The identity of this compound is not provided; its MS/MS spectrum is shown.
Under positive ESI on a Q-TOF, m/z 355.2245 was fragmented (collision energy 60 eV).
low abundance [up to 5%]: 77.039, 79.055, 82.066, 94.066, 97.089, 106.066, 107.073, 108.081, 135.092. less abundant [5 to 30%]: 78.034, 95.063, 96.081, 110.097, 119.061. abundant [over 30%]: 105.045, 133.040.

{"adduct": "[M+H]+", "formula": "C19H26N6O", "rdbe": "10", "groups": "amide, tertiary amine, nitrile, piperidine, pyrazole", "smiles": "CN(CC1CCCN(C)C1c1ccnn1C)C(=O)c1cc(C#N)cn1C"}
